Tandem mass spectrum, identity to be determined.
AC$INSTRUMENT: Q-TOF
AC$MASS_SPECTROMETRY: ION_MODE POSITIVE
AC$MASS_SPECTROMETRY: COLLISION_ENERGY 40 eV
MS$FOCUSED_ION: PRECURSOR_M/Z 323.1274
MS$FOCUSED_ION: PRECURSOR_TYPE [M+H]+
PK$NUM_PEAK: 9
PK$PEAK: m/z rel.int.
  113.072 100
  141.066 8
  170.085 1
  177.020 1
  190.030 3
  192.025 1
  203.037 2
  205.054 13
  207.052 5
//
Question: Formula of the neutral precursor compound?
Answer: C15H19ClN4O2
Question: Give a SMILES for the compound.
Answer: O=C(CN1CCCNC1=O)Nc1cc(Cl)ccc1NC1CC1
